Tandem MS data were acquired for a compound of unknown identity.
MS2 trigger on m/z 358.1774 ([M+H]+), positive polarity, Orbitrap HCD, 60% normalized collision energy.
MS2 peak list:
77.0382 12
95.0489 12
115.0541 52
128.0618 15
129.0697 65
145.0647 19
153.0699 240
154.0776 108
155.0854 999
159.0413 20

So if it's [M+H]+, the molecule itself is 358.1774 - 1.0073 = 357.1701 Da.
Elemental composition C22H22F3N (-0.9 ppm, RDBE 11), picked from 26 formulas within 5 ppm.
Interpretation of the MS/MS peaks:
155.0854 C12H11+, loss of C10H12F3N
154.0776 C12H10+, loss of C10H13F3N
153.0699 C12H9+, loss of C10H14F3N
129.0697 C10H9+, loss of C12H14F3N
115.0541 C9H7+, loss of C13H16F3N
Each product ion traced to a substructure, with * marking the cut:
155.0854 *C(C)c1cccc2ccccc12
154.0776 *C(C)c1cccc2ccccc12
153.0699 *C(C)c1cccc2ccccc12
129.0697 *c1cccc2ccccc12
Which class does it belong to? Naphthalenes
Identity: Cinacalcet, C22H22F3N, structure CC(NCCCc1cccc(C(F)(F)F)c1)c1cccc2ccccc12.
